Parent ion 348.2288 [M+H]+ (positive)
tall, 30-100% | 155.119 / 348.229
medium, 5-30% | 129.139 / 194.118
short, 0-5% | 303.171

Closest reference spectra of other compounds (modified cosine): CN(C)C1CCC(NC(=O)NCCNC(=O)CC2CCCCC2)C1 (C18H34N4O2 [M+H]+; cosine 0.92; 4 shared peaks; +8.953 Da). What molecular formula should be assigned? C19H29N3O3. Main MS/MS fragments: 194.118 C11H16NO2+, 155.119 C8H15N2O+, 129.139 C7H17N2+. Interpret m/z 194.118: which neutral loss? C8H14N2O. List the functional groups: ester; methoxy; tertiary amine; urea; benzene ring. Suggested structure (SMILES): COC(=O)C(C)(CNC(=O)NC1CCC(N(C)C)C1)c1ccccc1. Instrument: Bruker timsTOF Pro 2. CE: 20 eV. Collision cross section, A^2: 184.1.
